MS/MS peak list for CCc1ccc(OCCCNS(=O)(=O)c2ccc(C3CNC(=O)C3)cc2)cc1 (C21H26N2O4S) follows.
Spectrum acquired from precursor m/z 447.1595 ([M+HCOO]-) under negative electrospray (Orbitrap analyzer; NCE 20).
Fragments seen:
m/z (Th)  height    Ion
121.0648  47.0
279.0791  7.4
401.1523  100.0     C21H25N2O4S-
